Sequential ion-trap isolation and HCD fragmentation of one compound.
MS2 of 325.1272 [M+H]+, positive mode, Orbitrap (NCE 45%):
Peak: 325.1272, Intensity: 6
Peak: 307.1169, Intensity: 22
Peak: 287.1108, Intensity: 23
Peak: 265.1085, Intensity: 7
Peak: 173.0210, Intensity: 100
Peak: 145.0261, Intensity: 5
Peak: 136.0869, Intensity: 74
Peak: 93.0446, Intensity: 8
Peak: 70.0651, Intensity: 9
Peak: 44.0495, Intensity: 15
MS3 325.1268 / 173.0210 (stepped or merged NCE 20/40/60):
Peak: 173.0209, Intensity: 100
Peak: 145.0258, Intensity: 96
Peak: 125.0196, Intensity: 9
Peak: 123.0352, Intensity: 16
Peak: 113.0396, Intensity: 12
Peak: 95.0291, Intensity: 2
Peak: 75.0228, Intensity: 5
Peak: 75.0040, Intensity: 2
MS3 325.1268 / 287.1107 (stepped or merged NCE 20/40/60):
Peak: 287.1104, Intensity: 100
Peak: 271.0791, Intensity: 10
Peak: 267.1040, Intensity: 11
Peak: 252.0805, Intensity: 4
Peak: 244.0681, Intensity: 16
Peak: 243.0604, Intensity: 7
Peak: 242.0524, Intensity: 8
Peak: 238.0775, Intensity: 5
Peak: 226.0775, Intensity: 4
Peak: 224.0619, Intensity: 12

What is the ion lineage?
C15H16F3N4O+, minus C7H12N4 gives C8H4F3O+
C15H16F3N4O+, minus FH3O gives C15H13F2N4+
Formula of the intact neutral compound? C15H15F3N4O
Deduced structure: FC(F)(F)c1ccccc1C(=O)NCc1nccc(N(C)C)n1
